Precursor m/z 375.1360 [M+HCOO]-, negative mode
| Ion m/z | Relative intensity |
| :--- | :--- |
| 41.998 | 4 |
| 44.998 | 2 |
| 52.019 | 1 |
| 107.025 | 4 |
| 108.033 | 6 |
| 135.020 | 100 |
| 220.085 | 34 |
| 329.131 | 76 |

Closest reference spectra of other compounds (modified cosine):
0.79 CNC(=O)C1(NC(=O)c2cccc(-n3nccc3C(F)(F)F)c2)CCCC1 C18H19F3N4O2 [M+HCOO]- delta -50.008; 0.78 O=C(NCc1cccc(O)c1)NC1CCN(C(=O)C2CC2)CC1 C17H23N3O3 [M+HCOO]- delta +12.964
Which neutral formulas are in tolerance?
C18H19FN2O3 (-0.5 ppm), C13H20ClFN6O (+2.1 ppm), C12H25Cl2FN4O (-3.5 ppm), C18H22ClF3 (+4.8 ppm); 30 CHNOPSFCl formulas within 5 ppm
Assigned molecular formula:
C18H19FN2O3
Informative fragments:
41.998 = cyanate
SMILES:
O=C(Nc1ccc(=O)n(Cc2cccc(F)c2)c1)C1CCCOC1
Instrument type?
Orbitrap ID-X, MSn scans merged into one pseudo-MS2
Collision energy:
stepped or merged NCE 15/20/40/60
